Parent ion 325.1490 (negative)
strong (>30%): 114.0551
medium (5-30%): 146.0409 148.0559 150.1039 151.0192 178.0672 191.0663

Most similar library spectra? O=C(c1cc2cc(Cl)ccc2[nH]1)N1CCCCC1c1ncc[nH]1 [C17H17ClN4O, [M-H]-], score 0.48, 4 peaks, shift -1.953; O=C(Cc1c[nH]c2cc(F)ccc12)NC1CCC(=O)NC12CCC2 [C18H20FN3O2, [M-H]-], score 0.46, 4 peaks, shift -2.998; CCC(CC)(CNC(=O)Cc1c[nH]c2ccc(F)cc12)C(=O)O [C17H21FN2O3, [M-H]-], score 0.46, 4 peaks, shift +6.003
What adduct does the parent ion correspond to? [M-H]-
Which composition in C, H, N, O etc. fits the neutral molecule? C18H19FN4O
MS2 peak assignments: 178.0672 C10H9FNO-, 150.1039 C8H12N3-, 148.0559 C9H7FN-, 146.0409 C9H5FN-
Proposed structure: O=C(Cc1c[nH]c2cc(F)ccc12)NCc1[nH]nc2c1CCCC2
Which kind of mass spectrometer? Bruker timsTOF Pro 2
CE: 40 eV
Collision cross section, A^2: 181.5
